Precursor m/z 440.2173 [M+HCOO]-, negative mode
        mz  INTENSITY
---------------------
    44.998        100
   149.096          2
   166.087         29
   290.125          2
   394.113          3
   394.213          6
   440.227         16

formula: C23H29N3O3
fragments: 394.213 C23H28N3O3-, 166.087 C9H12NO2-
smiles: C1CN(C(=O)C2CCC2)c2ccc(N3CC(C(=O)NC4CCCC4)CC3=O)cc21
instrument: Orbitrap ID-X
collision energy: 15% (normalized)
